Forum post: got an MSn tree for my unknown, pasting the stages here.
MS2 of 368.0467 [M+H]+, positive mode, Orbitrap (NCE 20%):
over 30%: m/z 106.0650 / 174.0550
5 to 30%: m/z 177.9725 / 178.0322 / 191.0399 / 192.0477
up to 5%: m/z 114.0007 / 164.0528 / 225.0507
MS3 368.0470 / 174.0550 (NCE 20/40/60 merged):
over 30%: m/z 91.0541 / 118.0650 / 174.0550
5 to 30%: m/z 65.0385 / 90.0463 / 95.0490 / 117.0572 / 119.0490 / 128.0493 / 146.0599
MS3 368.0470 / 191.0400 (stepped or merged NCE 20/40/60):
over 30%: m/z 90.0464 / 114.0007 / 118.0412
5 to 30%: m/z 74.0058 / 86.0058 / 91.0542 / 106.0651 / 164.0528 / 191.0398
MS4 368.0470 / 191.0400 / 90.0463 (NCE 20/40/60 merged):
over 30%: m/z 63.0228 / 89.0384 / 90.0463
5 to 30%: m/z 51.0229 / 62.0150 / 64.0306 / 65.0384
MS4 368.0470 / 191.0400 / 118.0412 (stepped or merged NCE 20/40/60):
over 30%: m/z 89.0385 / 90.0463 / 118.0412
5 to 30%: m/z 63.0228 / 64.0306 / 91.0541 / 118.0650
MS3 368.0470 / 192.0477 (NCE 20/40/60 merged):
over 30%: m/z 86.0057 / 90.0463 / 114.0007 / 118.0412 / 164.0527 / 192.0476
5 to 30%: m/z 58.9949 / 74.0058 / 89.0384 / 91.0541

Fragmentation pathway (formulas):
C15H15ClN3O4S+, minus C5H7ClN2O2S gives C10H8NO2+
C15H15ClN3O4S+, minus C5H5ClN2O3 gives C10H10NOS+
Formula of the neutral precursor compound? C15H14ClN3O4S
Putative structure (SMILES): NC(C(=O)NC1C(=O)N2C(C(=O)O)=C(Cl)CSC12)c1ccccc1
What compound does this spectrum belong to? cefaclor
